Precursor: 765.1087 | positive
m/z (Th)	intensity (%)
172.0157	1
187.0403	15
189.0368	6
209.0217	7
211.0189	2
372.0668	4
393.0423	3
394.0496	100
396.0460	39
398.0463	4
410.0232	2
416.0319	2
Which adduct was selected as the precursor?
[2M+Na]+
Proposed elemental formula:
C16H18ClNO5S
Does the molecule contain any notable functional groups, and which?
methoxy, aniline nitrogen, sulfonamide, benzene ring, aryl chloride
Structure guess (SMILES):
c1(C)ccc(OC)c(S(=O)(=O)Nc2cc(OC)c(Cl)cc2OC)c1
Instrument:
Bruker timsTOF Pro 2
Which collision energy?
stepped 20/40/60 eV
Collision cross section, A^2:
263.9
